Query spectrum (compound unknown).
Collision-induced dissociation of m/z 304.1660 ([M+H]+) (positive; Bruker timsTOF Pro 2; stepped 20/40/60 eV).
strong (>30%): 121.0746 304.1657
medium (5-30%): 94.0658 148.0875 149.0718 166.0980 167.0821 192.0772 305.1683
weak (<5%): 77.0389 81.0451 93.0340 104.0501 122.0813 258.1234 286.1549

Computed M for [M+H]+: 304.1660 - 1.0073 = 303.1587
Against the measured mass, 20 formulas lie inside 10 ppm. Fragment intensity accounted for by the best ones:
C9H21N9OS -0.8 ppm, 56%
C16H21N3O3 +1.4 ppm, 84%
C13H22FN3O4 -2.3 ppm, 62%
C14H26NO4P -4.0 ppm, 62%
C13H25N3O3S -9.7 ppm, 57%
Note: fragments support C16H21N3O3 best. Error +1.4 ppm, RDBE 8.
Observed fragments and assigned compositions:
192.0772 C9H10N3O2+, loss of C7H12O
166.0980 C8H12N3O+, loss of C8H10O2
149.0718 C8H9N2O+, loss of C8H13NO2
148.0875 C8H10N3+, loss of C8H12O3
121.0746 C7H9N2+, loss of C9H13NO3
94.0658 C6H8N+, loss of C10H14N2O3
77.0389 C6H5+, loss of C10H17N3O3
Parts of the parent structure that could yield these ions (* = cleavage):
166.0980 *NC(=O)C1CCn2cncc2C1
149.0718 *C(=O)C1CCn2cncc2C1
121.0746 *C1CCn2cncc2C1
Conclusion: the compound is O=C(NC1C2CCC(C2)C1C(=O)O)C1CCn2cncc2C1, formula C16H21N3O3.
